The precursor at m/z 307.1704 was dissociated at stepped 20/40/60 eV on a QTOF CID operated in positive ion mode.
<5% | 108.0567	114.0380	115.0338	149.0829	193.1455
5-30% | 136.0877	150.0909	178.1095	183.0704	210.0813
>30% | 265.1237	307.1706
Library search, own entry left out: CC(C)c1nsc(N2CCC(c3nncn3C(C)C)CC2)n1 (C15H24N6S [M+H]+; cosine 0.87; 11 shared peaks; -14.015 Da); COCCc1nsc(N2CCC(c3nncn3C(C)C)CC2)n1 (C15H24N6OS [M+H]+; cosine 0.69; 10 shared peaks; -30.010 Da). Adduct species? [M+H]+. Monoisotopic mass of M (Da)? 306.1627. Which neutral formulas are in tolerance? C8H21F3N6O3 (+1.3 ppm), C14H22N6S (+1.5 ppm), C11H23FN6OS (-2.2 ppm), C13H23F5O2 (+4.3 ppm), C13H26N2O4S (+5.9 ppm); 21 CHNOPSFCl formulas within 10 ppm. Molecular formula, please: C14H22N6S. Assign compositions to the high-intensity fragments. 265.1237 C11H17N6S+, 193.1455 C10H17N4+, 150.0909 C7H10N4+, 149.0829 C7H9N4+, 136.0877 C7H10N3+, 115.0338 C4H7N2S+, 108.0567 C5H6N3+. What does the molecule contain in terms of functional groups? piperidine. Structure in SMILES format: CCc1nsc(N2CCC(c3nncn3C(C)C)CC2)n1.
